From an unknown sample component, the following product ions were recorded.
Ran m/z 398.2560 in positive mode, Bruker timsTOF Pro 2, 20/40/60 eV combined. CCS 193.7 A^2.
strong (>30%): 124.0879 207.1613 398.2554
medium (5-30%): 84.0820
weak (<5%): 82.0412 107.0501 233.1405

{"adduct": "[M+H]+", "formula": "C22H31N5O2", "groups": "urea, benzene ring, piperidine", "smiles": "CC(C)Oc1ccccc1CNC(=O)N1CCCCC1c1nnc2n1CCCC2"}
